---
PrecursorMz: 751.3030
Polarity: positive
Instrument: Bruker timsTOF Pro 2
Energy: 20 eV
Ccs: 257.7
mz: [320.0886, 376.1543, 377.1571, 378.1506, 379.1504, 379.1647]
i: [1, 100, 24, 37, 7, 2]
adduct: [2M+H]+
formula: C18H22ClN5O2
rdbe: 10
